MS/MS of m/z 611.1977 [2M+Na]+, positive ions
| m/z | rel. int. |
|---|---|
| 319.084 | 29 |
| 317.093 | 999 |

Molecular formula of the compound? C14H18N2O3S
Peak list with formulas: 317.093 C14H18N2NaO3S+
Which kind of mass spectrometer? Bruker timsTOF Pro 2
Collision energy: 20 eV
CCS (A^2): 254.5
